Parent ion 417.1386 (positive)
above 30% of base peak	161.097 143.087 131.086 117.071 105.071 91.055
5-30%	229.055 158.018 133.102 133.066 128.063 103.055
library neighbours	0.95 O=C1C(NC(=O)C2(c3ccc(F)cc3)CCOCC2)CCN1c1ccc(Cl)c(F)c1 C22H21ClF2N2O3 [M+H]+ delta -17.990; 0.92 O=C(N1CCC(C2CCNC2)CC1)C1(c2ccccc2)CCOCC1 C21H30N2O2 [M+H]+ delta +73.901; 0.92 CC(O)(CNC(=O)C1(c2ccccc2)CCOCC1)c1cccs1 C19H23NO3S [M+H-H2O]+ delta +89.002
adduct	[M+H]+
candidate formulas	C16H25F4N2O2PS (+0.7 ppm), C22H22ClFN2O3 (+2.5 ppm), C19H24Cl2F2N4 (-7.9 ppm); 202 CHNOPSFCl formulas within 10 ppm
formula	C22H22ClFN2O3
smiles	O=C1C(NC(=O)C2(c3ccccc3)CCOCC2)CCN1c1ccc(F)c(Cl)c1
name	N-[1-(3-chloro-4-fluorophenyl)-2-oxopyrrolidin-3-yl]-4-phenyloxane-4-carboxamide
instrument	Bruker timsTOF Pro 2
collision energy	40 eV
ccs	201.4
